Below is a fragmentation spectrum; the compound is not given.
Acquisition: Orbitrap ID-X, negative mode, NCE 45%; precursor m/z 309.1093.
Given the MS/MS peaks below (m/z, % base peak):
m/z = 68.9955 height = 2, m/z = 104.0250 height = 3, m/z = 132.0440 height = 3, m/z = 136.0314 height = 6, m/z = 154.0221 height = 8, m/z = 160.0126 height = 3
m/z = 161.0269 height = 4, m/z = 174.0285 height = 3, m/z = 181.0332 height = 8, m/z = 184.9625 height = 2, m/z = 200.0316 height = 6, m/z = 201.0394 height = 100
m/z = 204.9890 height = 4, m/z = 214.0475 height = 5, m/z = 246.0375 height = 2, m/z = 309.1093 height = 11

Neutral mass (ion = [M-H]-): 309.1093 + 1.0073 = 310.1166 Da.
Entry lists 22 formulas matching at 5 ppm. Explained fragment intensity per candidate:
C10H14F4N6O +0.2 ppm, 88%
C8H19FN8S2 +2.5 ppm, 88%
C13H13F3N6 +3.9 ppm, 95%
In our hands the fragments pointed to C13H13F3N6: +3.9 ppm, RDBE 9.
Consistent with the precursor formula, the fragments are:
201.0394 C7H4F3N4-, loss of C6H8N2
181.0332 C7H3F2N4-, loss of C6H9FN2
161.0269 C7H2FN4-, loss of C6H10F2N2
Bond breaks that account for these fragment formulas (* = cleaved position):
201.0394 *Nc1nccn2nc(C(F)(F)F)cc12
Our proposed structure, Cn1cc(CCNc2nccn3nc(C(F)(F)F)cc23)cn1, matches the formula C13H13F3N6.
